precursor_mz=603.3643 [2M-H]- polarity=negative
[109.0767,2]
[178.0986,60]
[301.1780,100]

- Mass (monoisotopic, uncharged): 302.1855
- Proposed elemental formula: C15H22N6O
- Product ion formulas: 301.1780 C15H21N6O-; 178.0986 C9H12N3O-
- IHD? 8
- Functional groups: amide, pyrazole
- Give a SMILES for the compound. CCCc1cc(C(=O)N2CCn3c(nnc3C(C)C)C2)[nH]n1
- MS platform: Bruker timsTOF Pro 2
- Which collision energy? 20/40/60 eV combined
- CCS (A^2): 249.7
